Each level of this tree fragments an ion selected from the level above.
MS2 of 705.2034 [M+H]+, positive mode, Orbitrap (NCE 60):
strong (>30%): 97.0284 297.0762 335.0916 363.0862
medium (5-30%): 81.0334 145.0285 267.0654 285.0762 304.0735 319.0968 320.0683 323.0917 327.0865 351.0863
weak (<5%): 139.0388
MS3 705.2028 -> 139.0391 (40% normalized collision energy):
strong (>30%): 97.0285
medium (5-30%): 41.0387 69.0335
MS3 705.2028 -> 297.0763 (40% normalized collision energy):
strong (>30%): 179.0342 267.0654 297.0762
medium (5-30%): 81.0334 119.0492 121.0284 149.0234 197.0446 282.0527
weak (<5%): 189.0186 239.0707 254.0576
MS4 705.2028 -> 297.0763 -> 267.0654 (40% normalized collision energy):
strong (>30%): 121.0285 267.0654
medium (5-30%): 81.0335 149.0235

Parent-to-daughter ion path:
C33H37O17+ -(C26H30O14)-> C7H7O3+
C33H37O17+ -(C16H24O12)-> C17H13O5+ -(CH2O)-> C16H11O4+
Question: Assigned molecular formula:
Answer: C33H36O17
Question: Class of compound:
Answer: Phenylpropanoids and polyketides > Flavonoids > Flavonoid glycosides
Question: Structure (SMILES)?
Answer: COc1c(C2OCC(OC(C)=O)C(OC(C)=O)C2OC(C)=O)c(O)cc2oc(-c3ccc(OC4OC(CO)C(O)C(O)C4O)cc3)cc(=O)c12
